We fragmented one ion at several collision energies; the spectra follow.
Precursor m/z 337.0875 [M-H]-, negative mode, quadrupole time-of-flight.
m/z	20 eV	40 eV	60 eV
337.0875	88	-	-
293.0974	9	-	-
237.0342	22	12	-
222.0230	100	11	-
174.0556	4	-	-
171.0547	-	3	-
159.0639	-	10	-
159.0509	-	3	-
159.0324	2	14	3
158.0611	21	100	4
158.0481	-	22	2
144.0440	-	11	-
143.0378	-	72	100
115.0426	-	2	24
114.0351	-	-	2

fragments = 237.0342 C10H9N2O3S-; 222.0230 C10H8NO3S-; 158.0611 C10H8NO-; 115.0426 C8H5N-
formula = C15H18N2O5S
smiles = COc1ccc(S(=O)(=O)NC(C(=O)O)C(C)C)c2ncccc12
